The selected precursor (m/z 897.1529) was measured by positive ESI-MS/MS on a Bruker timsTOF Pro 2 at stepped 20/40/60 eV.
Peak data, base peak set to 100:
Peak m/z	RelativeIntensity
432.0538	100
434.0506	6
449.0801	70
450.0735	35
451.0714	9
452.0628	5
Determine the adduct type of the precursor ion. [2M+H]+
Theoretical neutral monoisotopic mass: 448.0721
Neutral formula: C18H17ClN6O4S
Proposed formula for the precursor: C36H35Cl2N12O8S2+
